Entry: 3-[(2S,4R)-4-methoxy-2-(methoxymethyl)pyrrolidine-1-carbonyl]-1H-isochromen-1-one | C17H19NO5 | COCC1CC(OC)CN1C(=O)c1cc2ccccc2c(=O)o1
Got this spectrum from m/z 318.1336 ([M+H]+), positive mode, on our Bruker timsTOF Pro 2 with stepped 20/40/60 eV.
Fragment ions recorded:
71.049 2 C4H7O+
82.065 2 C5H8N+
89.039 100
97.065 9 C6H9O+
117.034 27 C8H5O+
145.029 83 C9H5O2+
173.023 2 C10H5O3+
186.055 2 C11H8NO2+
198.091 5 C13H12NO+
246.076 5 C13H12NO4+
254.082 20 C15H12NO3+
286.108 99 C16H16NO4+
318.134 25 C17H20NO5+
Ion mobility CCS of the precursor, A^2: 172.0
